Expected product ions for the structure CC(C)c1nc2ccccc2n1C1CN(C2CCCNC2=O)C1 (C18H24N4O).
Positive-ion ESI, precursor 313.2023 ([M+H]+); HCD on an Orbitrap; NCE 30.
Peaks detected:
58.0651 4 C3H8N+
70.0651 7 C4H8N+
82.0650 37 C5H8N+
96.0807 6 C6H10N+
108.0807 5 C7H10N+
125.1073 8 C7H13N2+
153.1022 100 C8H13N2O+
313.2027 8 C18H25N4O+
